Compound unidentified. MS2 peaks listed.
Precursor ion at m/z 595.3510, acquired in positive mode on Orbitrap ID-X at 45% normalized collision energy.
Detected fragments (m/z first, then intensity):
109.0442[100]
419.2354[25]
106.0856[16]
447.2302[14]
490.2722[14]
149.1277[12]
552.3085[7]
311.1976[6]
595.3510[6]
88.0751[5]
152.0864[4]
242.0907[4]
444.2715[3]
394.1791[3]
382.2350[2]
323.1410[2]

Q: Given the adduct [M+H]+, what is the neutral mass? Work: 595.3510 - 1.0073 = 594.3437 Da.
formula_candidates=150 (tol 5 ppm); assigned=C31H43FN8O3; error=-0.8 ppm; rdbe=14
Fragment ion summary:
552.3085 C29H39FN7O3+, loss of C2H5N
490.2722 C27H33FN7O+, loss of C4H11NO2
447.2302 C25H28FN6O+, loss of C6H16N2O2
419.2354 C24H28FN6+, loss of C7H16N2O3
311.1976 C17H23N6+, loss of C14H21FN2O3
149.1277 C6H17N2O2+, loss of C25H27FN6O
109.0442 C7H6F+, loss of C24H38N8O3; fluorobenzyl
106.0856 C4H12NO2+, loss of C27H32FN7O
88.0751 C4H10NO+, loss of C27H34FN7O2
Pretty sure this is AP-III-a4, C31H43FN8O3, SMILES O=C(Cc1ccc(Nc2nc(NCc3ccc(F)cc3)nc(NCC3CCCCC3)n2)cc1)NCCOCCOCCN.
